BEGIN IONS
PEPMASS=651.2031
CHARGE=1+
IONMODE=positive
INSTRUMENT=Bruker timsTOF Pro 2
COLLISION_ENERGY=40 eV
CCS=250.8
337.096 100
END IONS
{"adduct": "[2M+Na]+", "formula": "C17H15FN2O3", "fragments": "337.096 C17H15FN2NaO3+"}
